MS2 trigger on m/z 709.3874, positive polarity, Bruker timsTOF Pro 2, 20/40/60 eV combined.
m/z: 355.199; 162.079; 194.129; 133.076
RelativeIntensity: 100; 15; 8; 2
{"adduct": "[2M+H]+", "formula": "C17H22N8O", "fragments": "355.199 C17H23N8O+; 194.129 C10H16N3O+; 162.079 C7H8N5+", "groups": "lactam; pyrazole", "smiles": "C1(c2cnn(C)c2)C(CNc2ccc3nnc(C)n3n2)CCC(=O)N1C"}
